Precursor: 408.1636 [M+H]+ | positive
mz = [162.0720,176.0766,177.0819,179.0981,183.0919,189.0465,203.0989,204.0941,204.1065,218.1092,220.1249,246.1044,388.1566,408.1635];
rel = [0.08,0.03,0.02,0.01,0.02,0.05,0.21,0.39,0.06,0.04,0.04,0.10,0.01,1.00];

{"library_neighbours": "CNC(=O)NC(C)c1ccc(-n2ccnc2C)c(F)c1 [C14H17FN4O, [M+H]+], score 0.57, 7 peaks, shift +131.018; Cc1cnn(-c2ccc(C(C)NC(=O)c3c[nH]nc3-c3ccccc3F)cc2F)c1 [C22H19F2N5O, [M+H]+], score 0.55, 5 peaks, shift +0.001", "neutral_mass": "407.1558", "candidate_formulas": "C22H19F2N5O (+1.4 ppm), C18H26N5O2PS (+4.5 ppm), C17H30NO6PS (+7.8 ppm); 129 CHNOPSFCl formulas within 10 ppm", "formula": "C22H19F2N5O", "smiles": "Cc1nccn1-c1ccc(C(C)NC(=O)c2c[nH]nc2-c2ccccc2F)cc1F", "instrument": "Bruker timsTOF Pro 2", "collision_energy": "40 eV", "ccs": "201.3"}
